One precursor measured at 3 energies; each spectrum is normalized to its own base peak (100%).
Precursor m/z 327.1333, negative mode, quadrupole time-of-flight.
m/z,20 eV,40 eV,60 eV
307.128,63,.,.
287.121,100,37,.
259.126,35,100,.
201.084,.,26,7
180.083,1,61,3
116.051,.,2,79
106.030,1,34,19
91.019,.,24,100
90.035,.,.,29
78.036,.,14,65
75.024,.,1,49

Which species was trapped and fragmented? [M-H]-. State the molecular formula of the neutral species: C16H19F3N2O2. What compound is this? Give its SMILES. O=C(NCC1CC(F)(F)C1)c1ccc(N2CCOCC2)c(F)c1.
